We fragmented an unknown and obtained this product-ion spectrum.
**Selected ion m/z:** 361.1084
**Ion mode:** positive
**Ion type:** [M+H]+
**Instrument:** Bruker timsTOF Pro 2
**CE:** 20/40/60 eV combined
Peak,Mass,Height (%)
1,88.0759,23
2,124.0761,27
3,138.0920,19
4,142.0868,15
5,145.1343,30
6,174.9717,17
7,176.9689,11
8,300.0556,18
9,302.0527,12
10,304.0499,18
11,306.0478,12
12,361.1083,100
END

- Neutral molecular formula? C16H22Cl2N2O3
- Detected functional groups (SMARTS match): amide; alcohol; tertiary amine; benzene ring; piperazine; aryl chloride
- Report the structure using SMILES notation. N1(CCO)CCN(C(=O)CCOc2ccc(Cl)cc2Cl)CC1C
